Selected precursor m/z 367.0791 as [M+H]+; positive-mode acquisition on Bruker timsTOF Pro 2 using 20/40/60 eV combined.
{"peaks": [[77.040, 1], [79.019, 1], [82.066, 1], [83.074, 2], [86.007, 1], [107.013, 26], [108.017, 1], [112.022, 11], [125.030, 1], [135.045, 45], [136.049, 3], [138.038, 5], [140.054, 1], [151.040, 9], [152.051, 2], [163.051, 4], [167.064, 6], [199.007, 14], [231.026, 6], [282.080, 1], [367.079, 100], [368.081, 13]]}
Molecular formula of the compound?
C16H18N2O4S2
Molecular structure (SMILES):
O=S(=O)(c1ccc2c(c1)OCCO2)N1CCCC(c2nccs2)C1
